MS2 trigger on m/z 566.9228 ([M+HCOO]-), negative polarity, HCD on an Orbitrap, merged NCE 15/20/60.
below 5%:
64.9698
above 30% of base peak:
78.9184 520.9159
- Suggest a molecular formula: C20H16Br2N2O3S
- Telltale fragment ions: 78.9184 = bromide
- Ring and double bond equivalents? 13
- Compound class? Anilides
- Name: RS-1
- Output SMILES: O=C(Nc1ccc(Br)cc1)c1ccc(Br)c(S(=O)(=O)NCc2ccccc2)c1
